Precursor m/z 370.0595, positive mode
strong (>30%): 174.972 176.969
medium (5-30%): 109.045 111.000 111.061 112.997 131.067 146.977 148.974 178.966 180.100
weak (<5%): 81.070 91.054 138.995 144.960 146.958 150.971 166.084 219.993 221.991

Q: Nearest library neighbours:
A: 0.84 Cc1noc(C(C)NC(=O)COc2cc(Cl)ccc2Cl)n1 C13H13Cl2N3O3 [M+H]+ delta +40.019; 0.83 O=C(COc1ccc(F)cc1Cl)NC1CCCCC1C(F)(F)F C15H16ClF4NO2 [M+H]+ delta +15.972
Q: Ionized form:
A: [M+H]+
Q: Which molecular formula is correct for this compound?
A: C15H16Cl2F3NO2
Q: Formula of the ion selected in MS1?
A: C15H17Cl2F3NO2+
Q: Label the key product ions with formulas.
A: 174.972 C7H5Cl2O+; 131.067 C7H9F2+; 111.061 C7H8F+; 111.000 C6H4Cl+; 109.045 C7H6F+
Q: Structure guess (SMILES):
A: O=C(COc1cc(Cl)ccc1Cl)NC1CCCC(C(F)(F)F)C1
Q: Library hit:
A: 2-(2,5-dichlorophenoxy)-N-[3-(trifluoromethyl)cyclohexyl]acetamide
Q: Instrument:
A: Bruker timsTOF Pro 2
Q: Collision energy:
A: 40 eV
Q: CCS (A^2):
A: 183.0
